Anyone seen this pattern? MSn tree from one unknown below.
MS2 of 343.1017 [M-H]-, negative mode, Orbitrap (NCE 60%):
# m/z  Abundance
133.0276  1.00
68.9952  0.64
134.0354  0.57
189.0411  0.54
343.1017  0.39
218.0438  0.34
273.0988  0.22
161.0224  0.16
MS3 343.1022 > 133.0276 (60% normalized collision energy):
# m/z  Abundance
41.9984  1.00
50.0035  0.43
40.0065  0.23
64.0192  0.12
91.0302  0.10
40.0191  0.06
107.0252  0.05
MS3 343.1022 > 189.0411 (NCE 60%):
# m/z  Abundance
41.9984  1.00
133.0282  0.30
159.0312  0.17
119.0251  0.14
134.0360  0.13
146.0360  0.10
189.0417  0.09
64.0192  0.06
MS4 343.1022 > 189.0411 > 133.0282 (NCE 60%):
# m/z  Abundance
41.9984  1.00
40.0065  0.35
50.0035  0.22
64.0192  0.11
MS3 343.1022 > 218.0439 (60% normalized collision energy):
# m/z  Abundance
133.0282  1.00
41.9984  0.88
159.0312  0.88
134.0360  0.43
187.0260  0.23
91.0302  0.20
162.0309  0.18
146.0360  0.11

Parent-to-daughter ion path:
C14H14F3N4O3- -(C8H10N4O3)-> C6H4F3-
C14H14F3N4O3- -(C6H9F3O)-> C8H5N4O2- -(C2H2NO)-> C6H3N3O-
From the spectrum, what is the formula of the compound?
C14H15F3N4O3
Annotation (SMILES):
CC1(C)CN(C(=O)c2cnc3[nH]c(=O)[nH]c3c2)CC(C(F)(F)F)O1
